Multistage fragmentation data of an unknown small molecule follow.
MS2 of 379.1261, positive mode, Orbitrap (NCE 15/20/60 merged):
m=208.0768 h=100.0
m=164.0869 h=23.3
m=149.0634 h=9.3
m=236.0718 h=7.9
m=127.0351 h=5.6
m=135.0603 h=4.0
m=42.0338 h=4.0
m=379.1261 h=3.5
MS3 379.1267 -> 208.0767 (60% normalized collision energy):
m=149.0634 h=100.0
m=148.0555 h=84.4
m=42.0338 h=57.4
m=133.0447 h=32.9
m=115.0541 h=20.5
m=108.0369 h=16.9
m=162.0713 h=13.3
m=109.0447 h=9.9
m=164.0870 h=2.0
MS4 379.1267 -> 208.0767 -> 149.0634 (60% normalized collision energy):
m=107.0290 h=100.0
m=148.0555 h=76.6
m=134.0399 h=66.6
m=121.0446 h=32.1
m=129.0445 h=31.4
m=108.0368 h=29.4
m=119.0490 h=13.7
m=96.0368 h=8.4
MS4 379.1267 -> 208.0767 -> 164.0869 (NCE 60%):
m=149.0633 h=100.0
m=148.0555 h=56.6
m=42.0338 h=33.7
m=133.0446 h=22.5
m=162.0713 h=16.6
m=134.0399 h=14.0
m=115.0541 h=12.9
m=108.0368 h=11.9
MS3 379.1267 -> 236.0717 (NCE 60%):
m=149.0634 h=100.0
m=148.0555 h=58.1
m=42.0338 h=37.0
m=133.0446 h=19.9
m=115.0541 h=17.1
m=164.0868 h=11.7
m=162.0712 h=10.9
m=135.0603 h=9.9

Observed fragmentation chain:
C19H18F3N2O3+ -(C8H7F2NO)-> C11H11FNO2+ -(C2H3O2)-> C9H8FN+
C19H18F3N2O3+ -(C8H7F2NO)-> C11H11FNO2+ -(CO2)-> C10H11FN+
C19H18F3N2O3+ -(C7H7F2N)-> C12H11FNO3+
1. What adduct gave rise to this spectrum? [M+H]+
2. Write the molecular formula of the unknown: C19H17F3N2O3
3. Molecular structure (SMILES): Fc1cccc(F)c1CNC(=O)C1c2cc(F)ccc2CCN1C(=O)OC
